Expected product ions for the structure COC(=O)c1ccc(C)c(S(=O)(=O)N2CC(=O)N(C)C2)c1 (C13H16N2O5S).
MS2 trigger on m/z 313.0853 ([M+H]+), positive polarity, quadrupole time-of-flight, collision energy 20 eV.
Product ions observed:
83.0610: 29 (C4H7N2+), 119.0496: 11 (C8H7O+), 121.0654: 2 (C8H9O+), 135.0445: 6 (C8H7O2+), 149.0608: 33 (C9H9O2+), 177.0665: 10, 180.9962: 3 (C8H5O3S+), 183.0118: 40 (C8H7O3S+), 210.0221: 2 (C9H8NO3S+), 213.0219: 6 (C9H9O4S+), 233.0936: 13, 281.0601: 100 (C12H13N2O4S+), 299.0704: 11 (C12H15N2O5S+), 313.0856: 5 (C13H17N2O5S+)
Collision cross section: 162.9
